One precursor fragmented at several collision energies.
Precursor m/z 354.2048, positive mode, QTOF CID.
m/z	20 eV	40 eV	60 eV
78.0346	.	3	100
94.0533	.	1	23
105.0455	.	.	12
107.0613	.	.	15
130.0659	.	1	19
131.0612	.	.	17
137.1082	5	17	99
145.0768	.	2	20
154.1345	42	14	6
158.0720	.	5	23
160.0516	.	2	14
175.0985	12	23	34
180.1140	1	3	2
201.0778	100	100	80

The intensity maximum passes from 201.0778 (C10H9N4O+) at low energy to 78.0346 (C5H4N+) at high energy.
1. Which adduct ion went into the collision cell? [M+H]+
2. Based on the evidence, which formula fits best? C18H23N7O
3. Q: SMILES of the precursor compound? Cc1cc(NC(=O)NCCc2c(C)nn(C)c2C)n(-c2ccccn2)n1
4. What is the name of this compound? 3-[3-methyl-1-(pyridin-2-yl)-1H-pyrazol-5-yl]-1-[2-(1,3,5-trimethyl-1H-pyrazol-4-yl)ethyl]urea
